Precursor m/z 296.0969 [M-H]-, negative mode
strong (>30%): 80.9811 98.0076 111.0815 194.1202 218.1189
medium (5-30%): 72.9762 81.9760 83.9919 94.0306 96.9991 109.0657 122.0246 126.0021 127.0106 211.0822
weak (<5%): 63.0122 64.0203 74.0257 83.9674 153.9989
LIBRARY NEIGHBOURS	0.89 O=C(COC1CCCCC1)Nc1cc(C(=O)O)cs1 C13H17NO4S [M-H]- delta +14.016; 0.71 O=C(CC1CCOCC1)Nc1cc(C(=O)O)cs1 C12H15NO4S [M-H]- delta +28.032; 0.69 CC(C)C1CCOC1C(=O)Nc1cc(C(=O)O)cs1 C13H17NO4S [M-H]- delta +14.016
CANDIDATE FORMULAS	C12H13F2N5O2 (+1.5 ppm), C15H15N5S (-2.2 ppm), C14H19NO4S (+2.3 ppm), C11H23NO4S2 (-9.0 ppm); 31 CHNOPSFCl formulas within 10 ppm
FORMULA	C14H19NO4S
PRECURSOR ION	C14H18NO4S-
RDBE	6
SMILES	CC1CCCCC1OCC(=O)Nc1cc(C(=O)O)cs1
NAME	5-{2-[(2-methylcyclohexyl)oxy]acetamido}thiophene-3-carboxylic acid
INSTRUMENT	Bruker timsTOF Pro 2
COLLISION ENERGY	60 eV
